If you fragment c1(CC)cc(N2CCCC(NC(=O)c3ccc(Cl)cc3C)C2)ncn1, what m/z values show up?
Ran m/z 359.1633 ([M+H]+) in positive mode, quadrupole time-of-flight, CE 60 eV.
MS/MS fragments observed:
153.0117|1.00
125.0164|0.97
162.1039|0.37
136.0881|0.21
190.1351|0.13
139.0317|0.10
89.0395|0.08
108.0690|0.07
124.0883|0.07
148.0875|0.06
107.0614|0.05
99.0006|0.04
149.0946|0.04
166.0434|0.04
109.0647|0.03
152.0271|0.03
